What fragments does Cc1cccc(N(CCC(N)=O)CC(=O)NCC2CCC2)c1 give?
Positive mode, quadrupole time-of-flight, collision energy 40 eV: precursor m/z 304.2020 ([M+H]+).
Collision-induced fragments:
<peaks>
120.0813=100 = C8H10N+
98.0969=76 = C6H12N+
134.0969=38 = C9H12N+
162.0916=14 = C10H12NO+
72.0445=12 = C3H6NO+
191.1183=12 = C11H15N2O+
245.1656=10 = C15H21N2O+
69.0701=8 = C5H9+
</peaks>
CCS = 179.1
